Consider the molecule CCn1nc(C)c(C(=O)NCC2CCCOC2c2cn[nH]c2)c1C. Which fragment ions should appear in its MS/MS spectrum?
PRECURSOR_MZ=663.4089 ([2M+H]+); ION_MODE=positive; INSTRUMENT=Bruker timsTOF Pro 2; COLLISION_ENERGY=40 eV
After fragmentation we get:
> 30 % | 180.1139 [C9H14N3O+]
5–30 % | 151.0852 [C8H11N2O+] 153.1031 [C8H13N2O+] 165.1005 [C9H13N2O+] 168.1116 [C8H14N3O+] 332.2096 [C17H26N5O2+]
≤ 5 % | 121.0772 [C7H9N2+]
Collision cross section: 261.4
